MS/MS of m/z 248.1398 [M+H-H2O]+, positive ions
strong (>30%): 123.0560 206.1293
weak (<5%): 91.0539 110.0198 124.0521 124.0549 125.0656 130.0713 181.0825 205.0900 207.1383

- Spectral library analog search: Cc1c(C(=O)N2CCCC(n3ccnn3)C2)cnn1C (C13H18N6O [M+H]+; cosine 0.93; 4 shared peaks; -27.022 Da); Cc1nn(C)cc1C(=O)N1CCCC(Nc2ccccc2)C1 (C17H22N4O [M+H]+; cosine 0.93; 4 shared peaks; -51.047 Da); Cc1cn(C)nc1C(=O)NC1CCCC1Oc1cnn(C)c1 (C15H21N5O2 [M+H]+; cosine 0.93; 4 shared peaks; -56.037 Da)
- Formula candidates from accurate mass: C13H19N3O3 (+1.7 ppm), C10H20FN3O4 (-2.6 ppm), C13H22ClF2N (+8.3 ppm); 10 CHNOPSFCl formulas within 10 ppm
- What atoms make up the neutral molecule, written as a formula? C13H19N3O3
- Determine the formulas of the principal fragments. 206.1293 C11H16N3O+, 123.0560 C6H7N2O+
- Deduced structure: Cc1cc(C(=O)N2CCCCC2CC(=O)O)nn1C
- Instrument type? Bruker timsTOF Pro 2
- CE: 20/40/60 eV combined
- Collision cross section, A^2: 154.1
